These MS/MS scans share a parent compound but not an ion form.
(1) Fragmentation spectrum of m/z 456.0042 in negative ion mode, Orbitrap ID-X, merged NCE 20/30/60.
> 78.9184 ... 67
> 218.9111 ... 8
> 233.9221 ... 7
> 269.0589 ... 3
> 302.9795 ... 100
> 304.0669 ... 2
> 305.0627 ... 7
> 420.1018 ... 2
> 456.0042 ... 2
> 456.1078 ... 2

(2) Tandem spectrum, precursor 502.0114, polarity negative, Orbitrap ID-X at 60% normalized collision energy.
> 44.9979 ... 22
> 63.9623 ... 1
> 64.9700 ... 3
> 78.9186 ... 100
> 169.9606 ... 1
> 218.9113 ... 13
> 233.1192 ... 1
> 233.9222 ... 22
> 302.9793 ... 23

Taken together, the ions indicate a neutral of 457.0115 from 456.0042 as [M-H]-; 457.0132 from 502.0114 as [M+HCOO]-.
FORMULA: C17H20BrN3O3S2
FRAGMENTS: from the [M-H]- precursor, 302.9795 C10H12BrN2O2S-, 233.9221 C6H5BrNO2S-, 218.9111 C6H4BrO2S-, 78.9184 Br-
SMILES: CC(NC(=O)N1CCN(S(=O)(=O)c2cccc(Br)c2)CC1)c1cccs1
